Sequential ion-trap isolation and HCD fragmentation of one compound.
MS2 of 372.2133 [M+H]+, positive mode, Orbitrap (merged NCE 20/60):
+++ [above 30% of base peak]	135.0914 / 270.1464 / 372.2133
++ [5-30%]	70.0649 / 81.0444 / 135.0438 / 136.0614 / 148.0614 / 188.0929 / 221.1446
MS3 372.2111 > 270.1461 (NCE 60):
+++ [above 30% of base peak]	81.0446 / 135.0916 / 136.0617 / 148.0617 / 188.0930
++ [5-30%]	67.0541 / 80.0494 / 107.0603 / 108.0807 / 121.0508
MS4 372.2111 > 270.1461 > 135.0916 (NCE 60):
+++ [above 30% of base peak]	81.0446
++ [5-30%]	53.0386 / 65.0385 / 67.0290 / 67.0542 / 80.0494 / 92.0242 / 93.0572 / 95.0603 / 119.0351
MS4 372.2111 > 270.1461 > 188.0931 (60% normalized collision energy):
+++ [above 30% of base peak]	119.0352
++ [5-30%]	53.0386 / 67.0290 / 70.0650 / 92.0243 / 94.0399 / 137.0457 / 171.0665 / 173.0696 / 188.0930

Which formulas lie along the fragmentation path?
C18H26N7O2+ -(C5H10O2)-> C13H16N7+ -(C5H5N5)-> C8H11N2+
C18H26N7O2+ -(C5H10O2)-> C13H16N7+ -(C4H6N2)-> C9H10N5+
Formula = C18H25N7O2
Smiles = CC(CO)(CO)Cn1cnc2c(N3CCCC(c4ccn[nH]4)C3)ncnc21
